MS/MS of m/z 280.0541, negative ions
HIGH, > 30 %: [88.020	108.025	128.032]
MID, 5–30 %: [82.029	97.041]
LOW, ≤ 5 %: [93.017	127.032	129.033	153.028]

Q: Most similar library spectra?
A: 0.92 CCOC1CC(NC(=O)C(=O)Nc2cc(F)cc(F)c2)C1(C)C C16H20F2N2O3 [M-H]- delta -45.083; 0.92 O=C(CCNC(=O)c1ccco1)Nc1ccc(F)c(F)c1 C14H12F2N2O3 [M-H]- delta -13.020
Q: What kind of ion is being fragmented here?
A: [M-H]-
Q: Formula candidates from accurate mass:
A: C12H9F2N3O3 (+0.6 ppm), C5H15ClF2N5O2P (-2.2 ppm), C11H14ClF2NO3 (-5.9 ppm), C14H16ClNOS (-9.7 ppm); 40 CHNOPSFCl formulas within 10 ppm
Q: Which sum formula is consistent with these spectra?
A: C12H9F2N3O3
Q: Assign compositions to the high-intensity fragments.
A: 128.032 C6H4F2N-, 108.025 C6H3FN-, 88.020 C6H2N-
Q: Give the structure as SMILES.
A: Cc1cc(NC(=O)C(=O)Nc2ccc(F)c(F)c2)no1
Q: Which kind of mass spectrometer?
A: Bruker timsTOF Pro 2
Q: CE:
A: 60 eV
Q: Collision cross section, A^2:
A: 161.1
